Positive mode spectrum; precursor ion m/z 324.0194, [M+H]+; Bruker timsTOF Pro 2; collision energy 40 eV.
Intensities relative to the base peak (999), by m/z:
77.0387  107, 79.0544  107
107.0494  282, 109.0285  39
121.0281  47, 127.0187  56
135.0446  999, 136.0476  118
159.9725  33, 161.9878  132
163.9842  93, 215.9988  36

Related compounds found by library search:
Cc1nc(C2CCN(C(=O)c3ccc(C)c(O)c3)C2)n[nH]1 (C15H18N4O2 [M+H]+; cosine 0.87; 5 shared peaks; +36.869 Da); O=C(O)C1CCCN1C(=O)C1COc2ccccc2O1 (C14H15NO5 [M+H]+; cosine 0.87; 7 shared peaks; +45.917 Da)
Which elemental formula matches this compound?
C15H11Cl2NO3
Note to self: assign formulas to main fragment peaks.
161.9878 C6H6Cl2N+; 135.0446 C8H7O2+; 107.0494 C7H7O+
Which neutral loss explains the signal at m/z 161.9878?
C9H6O3
Structure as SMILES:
O=C(Nc1cccc(Cl)c1Cl)C1COc2ccccc2O1
